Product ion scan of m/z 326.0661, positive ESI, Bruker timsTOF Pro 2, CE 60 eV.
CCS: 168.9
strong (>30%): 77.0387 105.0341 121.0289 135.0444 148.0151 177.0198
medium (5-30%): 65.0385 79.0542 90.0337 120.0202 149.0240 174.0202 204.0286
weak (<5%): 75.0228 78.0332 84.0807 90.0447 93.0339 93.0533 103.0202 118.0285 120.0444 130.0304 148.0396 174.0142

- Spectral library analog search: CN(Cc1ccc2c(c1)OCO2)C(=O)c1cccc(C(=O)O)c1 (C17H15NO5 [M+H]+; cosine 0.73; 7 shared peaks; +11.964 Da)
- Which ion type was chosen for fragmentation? [M+H]+
- What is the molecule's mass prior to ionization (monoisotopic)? 325.0586
- What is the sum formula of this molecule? C17H11NO6
- Fragmentation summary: 204.0286 C10H6NO4+; 177.0198 C9H5O4+; 149.0240 C8H5O3+; 148.0151 C8H4O3+; 135.0444 C8H7O2+; 121.0289 C7H5O2+; 105.0341 C7H5O+; 77.0387 C6H5+
- Structure, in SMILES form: O=C(O)c1ccc2c(c1)C(=O)N(Cc1ccc3c(c1)OCO3)C2=O
